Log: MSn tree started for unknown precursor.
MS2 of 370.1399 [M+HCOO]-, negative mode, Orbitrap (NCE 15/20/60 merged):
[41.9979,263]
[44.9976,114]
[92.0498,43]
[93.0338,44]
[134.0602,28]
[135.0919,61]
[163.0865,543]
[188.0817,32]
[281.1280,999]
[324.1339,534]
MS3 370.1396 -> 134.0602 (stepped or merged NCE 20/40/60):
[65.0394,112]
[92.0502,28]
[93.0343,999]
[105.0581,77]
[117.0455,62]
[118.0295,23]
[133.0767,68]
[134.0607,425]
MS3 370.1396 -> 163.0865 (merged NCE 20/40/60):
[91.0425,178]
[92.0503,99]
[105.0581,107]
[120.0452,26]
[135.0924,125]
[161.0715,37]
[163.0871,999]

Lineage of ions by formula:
C19H20N3O5- -(C11H12N2O4)-> C8H8NO-
C19H20N3O5- -(C10H9NO4)-> C9H11N2O-
Q: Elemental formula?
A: C18H19N3O3
Q: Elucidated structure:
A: N(C(=O)Nc1cccc(C(=O)N(C)C)c1)C1COc2ccccc21
